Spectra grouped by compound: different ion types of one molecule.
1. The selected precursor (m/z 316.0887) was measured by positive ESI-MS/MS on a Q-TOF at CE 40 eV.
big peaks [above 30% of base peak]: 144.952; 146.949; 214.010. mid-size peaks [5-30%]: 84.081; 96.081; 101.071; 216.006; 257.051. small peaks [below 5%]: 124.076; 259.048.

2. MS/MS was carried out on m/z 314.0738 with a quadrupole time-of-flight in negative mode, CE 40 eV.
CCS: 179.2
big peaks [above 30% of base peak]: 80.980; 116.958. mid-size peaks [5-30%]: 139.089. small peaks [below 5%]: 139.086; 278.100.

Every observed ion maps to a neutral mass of 315.0814 from 316.0887 as [M+H]+; 315.0811 from 314.0738 as [M-H]-.
Formula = C13H18ClN3O2S
Fragments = from the [M+H]+ precursor, 257.051 C11H14ClN2OS+; 214.010 C9H9ClNOS+; 144.952 C5H2ClOS+; 101.071 C4H9N2O+; 96.081 C6H10N+
Name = 5-chloro-N-{1-[(methylcarbamoyl)methyl]piperidin-4-yl}thiophene-2-carboxamide
Smiles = C1CN(CC(=O)NC)CCC1NC(=O)c1ccc(Cl)s1
